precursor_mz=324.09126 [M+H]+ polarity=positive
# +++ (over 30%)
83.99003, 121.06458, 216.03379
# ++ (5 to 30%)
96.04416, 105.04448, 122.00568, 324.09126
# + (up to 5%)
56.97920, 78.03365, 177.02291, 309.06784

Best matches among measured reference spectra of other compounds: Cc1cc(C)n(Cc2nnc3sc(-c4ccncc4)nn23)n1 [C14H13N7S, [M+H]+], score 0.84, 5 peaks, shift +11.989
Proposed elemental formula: C16H13N5OS
Which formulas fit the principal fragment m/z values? 216.03379 C9H6N5S+, 121.06458 C8H9O+, 78.03365 C5H4N+
Determine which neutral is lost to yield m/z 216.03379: C7H8O
Enter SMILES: COc1ccc(Cc2nnc3sc(-c4ccccn4)nn23)cc1
MS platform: Orbitrap ID-X
Which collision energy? NCE 45%
